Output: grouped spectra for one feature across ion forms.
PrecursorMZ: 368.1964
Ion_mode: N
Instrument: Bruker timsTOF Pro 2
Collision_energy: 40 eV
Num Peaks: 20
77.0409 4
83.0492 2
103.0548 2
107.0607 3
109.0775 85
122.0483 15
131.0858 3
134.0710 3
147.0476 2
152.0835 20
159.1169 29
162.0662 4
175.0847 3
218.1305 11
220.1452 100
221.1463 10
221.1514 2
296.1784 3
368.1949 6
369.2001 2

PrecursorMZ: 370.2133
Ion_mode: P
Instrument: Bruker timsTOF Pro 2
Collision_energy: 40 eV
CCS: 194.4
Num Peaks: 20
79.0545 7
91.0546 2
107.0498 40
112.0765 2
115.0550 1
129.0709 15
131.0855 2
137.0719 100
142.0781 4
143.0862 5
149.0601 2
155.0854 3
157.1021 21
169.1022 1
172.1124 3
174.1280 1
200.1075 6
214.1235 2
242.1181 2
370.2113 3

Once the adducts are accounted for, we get 369.2037 from 368.1964 as [M-H]-, 369.2060 from 370.2133 as [M+H]+.
FORMULA: C21H27N3O3
FRAGMENTS: from the [M-H]- precursor, 220.1452 C12H18N3O-; 159.1169 C12H15-; 152.0835 C7H10N3O-; 122.0483 C6H6N2O-; 109.0775 C6H9N2-
NAME: 3-phenyl-3-[1-(1,3,5-trimethyl-1H-pyrazole-4-carbonyl)piperidin-4-yl]propanoic acid
SMILES: Cc1nn(C)c(C)c1C(=O)N1CCC(C(CC(=O)O)c2ccccc2)CC1
